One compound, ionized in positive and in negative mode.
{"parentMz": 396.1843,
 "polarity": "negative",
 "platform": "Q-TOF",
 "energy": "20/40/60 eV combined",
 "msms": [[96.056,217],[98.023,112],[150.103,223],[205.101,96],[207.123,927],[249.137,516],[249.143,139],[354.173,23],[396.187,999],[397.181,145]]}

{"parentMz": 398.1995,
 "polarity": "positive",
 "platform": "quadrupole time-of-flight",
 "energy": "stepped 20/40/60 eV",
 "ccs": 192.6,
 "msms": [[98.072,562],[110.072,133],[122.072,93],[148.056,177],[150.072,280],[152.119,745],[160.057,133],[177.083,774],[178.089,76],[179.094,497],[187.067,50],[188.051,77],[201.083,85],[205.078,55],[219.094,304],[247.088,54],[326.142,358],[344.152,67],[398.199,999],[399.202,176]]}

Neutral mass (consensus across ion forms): 397.1916 from 396.1843 as [M-H]-, 397.1922 from 398.1995 as [M+H]+
1. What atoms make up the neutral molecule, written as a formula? C21H24FN5O2
2. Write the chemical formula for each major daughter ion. from the [M-H]- precursor, 249.137 C12H17N4O2-, 207.123 C10H15N4O-, 150.103 C8H12N3-, 96.056 C4H6N3-
3. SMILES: CC(=O)NC(Cc1c[nH]c2cc(F)ccc12)C(=O)Nc1c(C)cnn1CC1CC1
